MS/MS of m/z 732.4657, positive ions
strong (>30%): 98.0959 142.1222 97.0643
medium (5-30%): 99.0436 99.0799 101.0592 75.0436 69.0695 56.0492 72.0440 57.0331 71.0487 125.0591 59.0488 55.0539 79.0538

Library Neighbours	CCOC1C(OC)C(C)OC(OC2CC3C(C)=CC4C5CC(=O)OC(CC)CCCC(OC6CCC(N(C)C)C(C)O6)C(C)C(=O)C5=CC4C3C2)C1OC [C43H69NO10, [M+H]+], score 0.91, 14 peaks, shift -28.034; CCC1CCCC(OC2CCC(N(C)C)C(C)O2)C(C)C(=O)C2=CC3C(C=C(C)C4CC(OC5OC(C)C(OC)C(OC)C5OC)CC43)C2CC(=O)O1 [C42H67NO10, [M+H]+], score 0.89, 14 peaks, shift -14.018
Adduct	[M+H]+
Neutral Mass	731.4608
Formula	C41H65NO10
Fragments	142.1222 C8H16NO+; 99.0799 C6H11O+; 99.0436 C5H7O2+; 98.0959 C6H12N+; 97.0643 C6H9O+
Diagnostic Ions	69.0695 = prenyl cation
Class	Organooxygen compounds
Smiles	CC1OC(OC2CCCC(CC)OC(=O)CC3C(=CC4C3C=CC3CC(OC5OC(C)C(OC)C(OC)C5OC)CC34)C(=O)C2C)CCC1N(C)C
Name	Spinosyn A
Instrument	Orbitrap ID-X
Collision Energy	NCE 60
